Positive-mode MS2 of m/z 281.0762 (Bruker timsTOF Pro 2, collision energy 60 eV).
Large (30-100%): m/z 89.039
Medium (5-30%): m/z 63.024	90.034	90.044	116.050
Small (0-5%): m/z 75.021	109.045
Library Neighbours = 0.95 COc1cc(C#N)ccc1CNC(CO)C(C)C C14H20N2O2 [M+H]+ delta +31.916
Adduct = [M+H-H2O]+
Formula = C13H15FN2O3S
Fragments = 116.050 C8H6N+, 89.039 C7H5+
Rdbe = 7
Smiles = Cc1ccc(C#N)cc1S(=O)(=O)N1CC(F)CC1CO
